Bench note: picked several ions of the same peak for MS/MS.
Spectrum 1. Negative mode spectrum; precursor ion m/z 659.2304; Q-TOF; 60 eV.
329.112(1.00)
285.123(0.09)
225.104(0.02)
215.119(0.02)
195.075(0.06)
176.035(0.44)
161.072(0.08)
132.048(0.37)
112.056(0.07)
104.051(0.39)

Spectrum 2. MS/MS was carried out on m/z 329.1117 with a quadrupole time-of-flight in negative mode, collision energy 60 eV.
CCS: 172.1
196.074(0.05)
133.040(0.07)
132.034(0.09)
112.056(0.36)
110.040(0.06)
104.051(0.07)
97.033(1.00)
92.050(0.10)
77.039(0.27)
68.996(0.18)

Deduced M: 330.1188 from 659.2304 as [2M-H]-, 330.1190 from 329.1117 as [M-H]-.
Question: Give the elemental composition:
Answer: C15H17F3N2O3
Question: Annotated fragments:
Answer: from the [2M-H]- precursor, 329.112 C15H16F3N2O3-, 176.035 C9H6NO3-, 161.072 C9H9N2O-, 112.056 C6H7FN-, 104.051 C7H6N-
Question: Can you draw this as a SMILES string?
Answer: CC1(C(F)(F)F)CCN(C(=O)NCc2cccc(C(=O)O)c2)C1
